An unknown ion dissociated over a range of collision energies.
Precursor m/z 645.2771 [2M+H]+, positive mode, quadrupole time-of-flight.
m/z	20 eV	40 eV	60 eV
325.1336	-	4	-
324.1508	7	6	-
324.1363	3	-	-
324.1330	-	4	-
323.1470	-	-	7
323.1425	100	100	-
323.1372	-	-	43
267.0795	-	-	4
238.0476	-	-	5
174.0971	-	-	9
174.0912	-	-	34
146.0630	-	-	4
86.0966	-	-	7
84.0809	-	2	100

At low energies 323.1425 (C16H23N2O3S+) dominates the spectrum; 84.0809 (C5H10N+) does so at high energies.
Question: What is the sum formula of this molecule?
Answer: C16H22N2O3S
Question: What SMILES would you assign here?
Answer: O=C(Nc1cccc(S(=O)(=O)N2CCCCC2)c1)C1CCC1
